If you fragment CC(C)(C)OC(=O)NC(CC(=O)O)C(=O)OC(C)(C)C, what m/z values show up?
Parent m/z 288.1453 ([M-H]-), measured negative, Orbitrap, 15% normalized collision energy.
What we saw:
**high (> 30 %)** 214.0712 [C9H12NO5-] 139.9982 [C5H2NO4-] 41.9980 [CNO-]
**mid (5–30 %)** 170.0814 [C8H12NO3-] 171.0654 [C8H11O4-]
**low (≤ 5 %)** 288.1445 [C13H22NO6-]
